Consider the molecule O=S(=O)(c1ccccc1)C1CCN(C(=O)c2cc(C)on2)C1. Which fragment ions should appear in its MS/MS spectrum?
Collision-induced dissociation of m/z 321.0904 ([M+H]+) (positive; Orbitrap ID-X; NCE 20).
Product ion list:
96.0443 32 C5H6NO+
125.0055 30 C6H5OS+
128.0340 50
131.0854 75
141.0003 496 C6H5O2S+
179.0815 120 C9H11N2O2+
195.0474 101 C10H11O2S+
238.0534 58 C11H12NO3S+
256.0636 587
321.0898 999 C15H17N2O4S+
